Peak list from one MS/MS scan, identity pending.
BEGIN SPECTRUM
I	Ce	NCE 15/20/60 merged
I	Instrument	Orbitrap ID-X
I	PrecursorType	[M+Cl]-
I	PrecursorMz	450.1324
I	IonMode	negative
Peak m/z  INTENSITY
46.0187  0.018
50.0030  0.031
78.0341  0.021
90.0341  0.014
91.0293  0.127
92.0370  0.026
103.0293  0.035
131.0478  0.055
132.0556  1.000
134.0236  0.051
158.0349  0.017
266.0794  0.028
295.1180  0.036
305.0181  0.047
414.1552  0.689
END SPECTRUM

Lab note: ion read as [M+Cl]-, so M = 450.1324 - 34.9694 = 415.1630 Da.
Q: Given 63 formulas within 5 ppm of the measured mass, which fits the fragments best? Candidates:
C18H21F4N5O2 -0.3 ppm, 66%
C17H22N9O2P -1.0 ppm, 66%
C19H25F3N3O2P -1.6 ppm, 66%
C15H25N7O5S -1.9 ppm, 66%
C23H21N5O3 -3.5 ppm, 66%
Result: C23H21N5O3 (-3.5 ppm, RDBE 16). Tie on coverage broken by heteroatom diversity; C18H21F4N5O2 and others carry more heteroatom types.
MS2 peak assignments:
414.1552 C23H20N5O3-, loss of hydrogen chloride (ClH)
295.1180 C16H15N4O2-, loss of C7H6ClNO
132.0556 C7H6N3-, loss of C16H15ClN2O3
131.0478 C7H5N3-, loss of C16H16ClN2O3
103.0293 C6H3N2-, loss of C17H18ClN3O3
Product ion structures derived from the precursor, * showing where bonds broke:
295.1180 *c1ccc2nnc(CC(=O)Nc3ccc(OCC)cc3)n2c1
132.0556 *Cc1nnc2ccc(*)cn12
131.0478 *Cc1nnc2ccc(*)cn12
What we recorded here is 3-{[(4-ETHOXYPHENYL)CARBAMOYL]METHYL}-N-PHENYL-[1,2,4]TRIAZOLO[4,3-A]PYRIDINE-6-CARBOXAMIDE, with formula C23H21N5O3 and SMILES CCOc1ccc(NC(=O)Cc2nnc3ccc(C(=O)Nc4ccccc4)cn23)cc1.
